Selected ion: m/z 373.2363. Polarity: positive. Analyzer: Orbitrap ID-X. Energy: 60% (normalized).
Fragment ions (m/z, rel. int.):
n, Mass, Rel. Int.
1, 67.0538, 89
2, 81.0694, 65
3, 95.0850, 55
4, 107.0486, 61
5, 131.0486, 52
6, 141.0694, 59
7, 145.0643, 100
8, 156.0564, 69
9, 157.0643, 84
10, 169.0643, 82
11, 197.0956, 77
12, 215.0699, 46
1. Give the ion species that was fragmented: [M+H-H2O]+
2. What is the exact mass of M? 390.2406
3. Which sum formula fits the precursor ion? C23H33O4+
4. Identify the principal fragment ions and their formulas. 197.0956 C14H13O+; 169.0643 C12H9O+; 157.0643 C11H9O+; 156.0564 C11H8O+; 145.0643 C10H9O+; 107.0486 C7H7O+; 81.0694 C6H9+; 67.0538 C5H7+
5. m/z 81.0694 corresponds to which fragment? C6H9+
6. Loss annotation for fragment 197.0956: C9H20O3
7. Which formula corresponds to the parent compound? C23H34O5
8. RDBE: 7
9. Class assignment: Benzenoids > Benzene and substituted derivatives > Phenoxyacetic acid derivatives
10. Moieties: carboxylic acid, alcohol, benzene ring
11. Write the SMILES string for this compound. C(CC1C(O)CC2Cc3c(cccc3OCC(=O)O)CC21)C(O)CCCCC
12. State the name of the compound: Treprostinil
